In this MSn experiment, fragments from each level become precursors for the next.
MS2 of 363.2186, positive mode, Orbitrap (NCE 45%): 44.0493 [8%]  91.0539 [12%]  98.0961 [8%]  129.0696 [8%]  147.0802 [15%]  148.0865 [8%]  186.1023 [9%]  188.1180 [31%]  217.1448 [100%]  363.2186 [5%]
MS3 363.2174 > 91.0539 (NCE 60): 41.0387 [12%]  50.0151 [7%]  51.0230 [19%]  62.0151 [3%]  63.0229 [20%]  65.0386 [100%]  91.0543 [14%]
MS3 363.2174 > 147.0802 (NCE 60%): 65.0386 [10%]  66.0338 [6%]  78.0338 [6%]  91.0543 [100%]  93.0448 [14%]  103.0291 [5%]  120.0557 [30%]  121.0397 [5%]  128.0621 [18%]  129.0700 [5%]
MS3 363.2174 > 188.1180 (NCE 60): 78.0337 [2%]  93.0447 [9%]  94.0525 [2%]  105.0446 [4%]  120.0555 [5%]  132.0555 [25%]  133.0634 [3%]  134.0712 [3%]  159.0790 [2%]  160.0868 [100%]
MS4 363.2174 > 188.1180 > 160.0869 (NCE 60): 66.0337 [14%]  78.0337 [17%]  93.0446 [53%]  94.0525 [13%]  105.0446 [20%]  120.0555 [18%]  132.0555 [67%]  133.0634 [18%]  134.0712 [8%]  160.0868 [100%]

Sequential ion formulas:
C22H27N4O+ -(C15H20N4O)-> C7H7+
C22H27N4O+ -(C12H16N4)-> C10H11O+
C22H27N4O+ -(C11H13NO)-> C11H14N3+ -(C2H4)-> C9H10N3+
- Which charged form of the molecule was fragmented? [M+H]+
- what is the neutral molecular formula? C22H26N4O
- Which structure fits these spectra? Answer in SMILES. CCn1c(C2CCN(C(=O)CCCc3ccccc3)C2)nc2cccnc21
- Title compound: 1-(3-{3-ETHYL-3H-IMIDAZO[4,5-B]PYRIDIN-2-YL}PYRROLIDIN-1-YL)-4-PHENYLBUTAN-1-ONE
